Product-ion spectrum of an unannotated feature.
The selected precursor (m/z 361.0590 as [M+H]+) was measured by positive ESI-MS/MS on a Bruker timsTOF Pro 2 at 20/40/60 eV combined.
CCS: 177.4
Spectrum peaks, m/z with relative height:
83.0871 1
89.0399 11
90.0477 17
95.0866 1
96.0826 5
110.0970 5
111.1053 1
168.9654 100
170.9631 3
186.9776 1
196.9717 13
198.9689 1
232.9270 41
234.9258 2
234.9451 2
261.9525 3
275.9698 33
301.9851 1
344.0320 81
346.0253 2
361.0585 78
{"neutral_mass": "360.0507", "precursor_ion": "C14H22BrN2O2S+", "fragments": "344.0320 C14H19BrNO2S+, 275.9698 C9H11BrNO2S+, 232.9270 C7H6BrO2S+, 168.9654 C7H6Br+, 90.0477 C7H6+", "neutral_losses": "H3N (ammonia) to 344.0320", "formula": "C14H21BrN2O2S", "rdbe": "5", "groups": "primary amine, sulfonamide, benzene ring, piperidine, aryl bromide", "smiles": "Cc1cc(S(=O)(=O)N2CCCC(C(C)N)C2)ccc1Br"}
